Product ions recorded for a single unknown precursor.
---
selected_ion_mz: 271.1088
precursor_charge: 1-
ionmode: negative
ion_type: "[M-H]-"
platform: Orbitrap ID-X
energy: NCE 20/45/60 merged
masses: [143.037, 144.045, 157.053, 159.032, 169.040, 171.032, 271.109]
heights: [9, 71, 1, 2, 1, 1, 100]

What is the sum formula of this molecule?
C15H16N2O3
Connectivity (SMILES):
O=C(NCC1CCCO1)c1c[nH]c2ccccc2c1=O
